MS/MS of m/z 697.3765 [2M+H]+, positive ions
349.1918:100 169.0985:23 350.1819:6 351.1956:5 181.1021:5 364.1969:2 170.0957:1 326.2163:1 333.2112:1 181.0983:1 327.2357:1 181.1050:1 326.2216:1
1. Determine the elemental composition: C22H24N2O2
2. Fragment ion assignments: 349.1918 C22H25N2O2+; 181.1021 C14H13+; 169.0985 C8H13N2O2+
3. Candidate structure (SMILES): CC(NCC(=O)N(C)Cc1ccco1)c1ccc(-c2ccccc2)cc1
4. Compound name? 2-[(1-{[1,1'-biphenyl]-4-yl}ethyl)amino]-N-[(furan-2-yl)methyl]-N-methylacetamide
5. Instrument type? Bruker timsTOF Pro 2
6. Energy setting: 20 eV
7. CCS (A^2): 269.5
